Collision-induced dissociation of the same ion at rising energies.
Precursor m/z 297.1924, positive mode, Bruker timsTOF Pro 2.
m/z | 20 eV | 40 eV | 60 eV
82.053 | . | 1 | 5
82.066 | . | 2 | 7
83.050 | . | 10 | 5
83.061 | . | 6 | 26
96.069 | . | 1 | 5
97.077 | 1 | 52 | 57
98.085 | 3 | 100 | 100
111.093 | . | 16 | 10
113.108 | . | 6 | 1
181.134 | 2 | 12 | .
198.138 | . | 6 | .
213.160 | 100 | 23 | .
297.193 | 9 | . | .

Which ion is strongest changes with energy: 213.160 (C11H21N2O2+) at the low end, 98.085 (C5H10N2+) at the high end.
ADDUCT	[M+H]+
FRAGMENTS	213.160 C11H21N2O2+; 181.134 C10H17N2O+; 111.093 C6H11N2+; 98.085 C5H10N2+; 97.077 C5H9N2+; 83.061 C4H7N2+
FORMULA	C14H24N4O3
SMILES	COC1(CN2CCN(C)C(c3nc(C)no3)C2)CCOC1
